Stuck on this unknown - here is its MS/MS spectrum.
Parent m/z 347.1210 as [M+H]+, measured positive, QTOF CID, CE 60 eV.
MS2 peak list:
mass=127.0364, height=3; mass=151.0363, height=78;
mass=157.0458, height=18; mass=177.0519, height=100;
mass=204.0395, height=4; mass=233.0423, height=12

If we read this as [M+H]+, the neutral should be 347.1210 - 1.0073 = 346.1137 Da.
We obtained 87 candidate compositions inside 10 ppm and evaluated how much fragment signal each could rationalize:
C13H14N8O4 -0.2 ppm, 100%
C11H16F2N8OS +0.4 ppm, 100%
C15H17F3N2O4 -0.9 ppm, 100%
C10H23N2O9P -1.1 ppm, 100%
C18H16F2N2O3 +2.4 ppm, 100%
Coverage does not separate C18H16F2N2O3 from C13H14N8O4; the formula is C18H16F2N2O3 (+2.4 ppm, RDBE 11).
Peak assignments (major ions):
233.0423 C13H7F2O2+, loss of C5H10N2O
204.0395 C12H6F2O+, loss of C6H11N2O2
177.0519 C11H7F2+, loss of C7H10N2O3
Fragment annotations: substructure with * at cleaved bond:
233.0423 *C(=O)c1ccc(Oc2ccc(F)cc2F)cc1
204.0395 *c1ccc(Oc2ccc(F)cc2F)cc1
Output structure O=C1CCN(C(=O)c2ccc(Oc3ccc(F)cc3F)cc2)CCN1, formula C18H16F2N2O3.
